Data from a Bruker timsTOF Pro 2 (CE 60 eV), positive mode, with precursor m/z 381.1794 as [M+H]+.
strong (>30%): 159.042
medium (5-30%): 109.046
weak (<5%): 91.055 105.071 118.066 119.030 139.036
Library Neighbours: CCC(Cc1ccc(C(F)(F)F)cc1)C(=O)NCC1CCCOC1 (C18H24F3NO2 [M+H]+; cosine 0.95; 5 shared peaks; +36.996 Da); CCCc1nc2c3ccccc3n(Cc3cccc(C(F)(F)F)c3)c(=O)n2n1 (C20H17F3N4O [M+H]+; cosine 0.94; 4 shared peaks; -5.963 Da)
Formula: C20H23F3N2O2
Smiles: CCOCc1ccccc1CNC(=O)N(C)Cc1ccc(C(F)(F)F)cc1
